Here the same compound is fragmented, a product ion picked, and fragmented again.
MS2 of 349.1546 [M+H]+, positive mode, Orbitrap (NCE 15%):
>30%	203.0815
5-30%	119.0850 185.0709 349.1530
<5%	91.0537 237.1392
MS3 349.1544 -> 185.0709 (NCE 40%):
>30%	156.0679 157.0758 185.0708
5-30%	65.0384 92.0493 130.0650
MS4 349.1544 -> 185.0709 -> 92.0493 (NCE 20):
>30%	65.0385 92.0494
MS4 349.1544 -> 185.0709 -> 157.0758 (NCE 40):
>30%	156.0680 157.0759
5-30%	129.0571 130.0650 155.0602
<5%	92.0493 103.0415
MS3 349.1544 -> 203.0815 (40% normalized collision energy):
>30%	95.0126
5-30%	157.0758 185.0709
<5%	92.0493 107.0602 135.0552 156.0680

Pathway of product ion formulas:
C21H21N2O3+ -(C10H12O2)-> C11H9N2O+ -(C5H3NO)-> C6H6N+
C21H21N2O3+ -(C10H12O2)-> C11H9N2O+ -(CO)-> C10H9N2+
C21H21N2O3+ -(C10H10O)-> C11H11N2O2+
Best-fit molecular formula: C21H20N2O3. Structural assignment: CCC(C(=O)Nc1ccccc1NC(=O)c1ccco1)c1ccccc1.
